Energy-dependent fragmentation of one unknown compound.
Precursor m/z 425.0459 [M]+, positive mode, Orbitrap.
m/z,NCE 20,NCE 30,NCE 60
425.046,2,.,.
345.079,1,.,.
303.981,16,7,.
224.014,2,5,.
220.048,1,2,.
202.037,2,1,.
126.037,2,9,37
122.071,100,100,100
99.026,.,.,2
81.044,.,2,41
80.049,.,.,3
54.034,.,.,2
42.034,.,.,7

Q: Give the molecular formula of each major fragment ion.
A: 303.981 C6H12NO7P2S+, 126.037 C6H8NS+, 122.071 C6H8N3+
Q: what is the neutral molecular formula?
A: C12H19N4O7P2S+
Q: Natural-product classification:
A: Alkaloids > Nicotinic acid alkaloids > Pyridine alkaloids
Q: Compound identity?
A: thiamine diphosphate
Q: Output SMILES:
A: c1(C)ncc(C[n+]2csc(CCOP(=O)(O)OP(=O)(O)O)c2C)c(N)n1
